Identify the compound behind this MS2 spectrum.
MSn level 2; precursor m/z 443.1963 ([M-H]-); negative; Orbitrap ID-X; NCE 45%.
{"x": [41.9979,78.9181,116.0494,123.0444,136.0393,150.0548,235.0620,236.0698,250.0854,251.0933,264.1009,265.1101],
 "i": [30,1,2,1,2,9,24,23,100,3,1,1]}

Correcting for [M-H]-, the parent compound comes out at 443.1963 + 1.0073 = 444.2036 Da.
Got 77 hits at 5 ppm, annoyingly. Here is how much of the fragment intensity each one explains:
C22H37ClN2OS2 0.0 ppm, 94%
C20H25FN8O3 +0.5 ppm, 99%
C21H29N6O3P -0.7 ppm, 99%
C22H29ClN6O2 -1.1 ppm, 99%
C27H28N2O4 -3.0 ppm, 99%
Fragment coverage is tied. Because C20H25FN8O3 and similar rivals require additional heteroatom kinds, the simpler C27H28N2O4 is chosen (-3.0 ppm; RDBE 15).
Identify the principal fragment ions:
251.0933 C16H13NO2-, loss of C11H14NO2
250.0854 C16H12NO2-, loss of C11H15NO2
150.0548 C8H8NO2-, loss of C19H19NO2
41.9979 CNO-, loss of C26H27NO3; cyanate
Solution: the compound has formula C27H28N2O4 and SMILES CCOc1ccc(C(CNC(=O)c2ccccc2OC)c2c[nH]c3ccccc23)cc1OC.
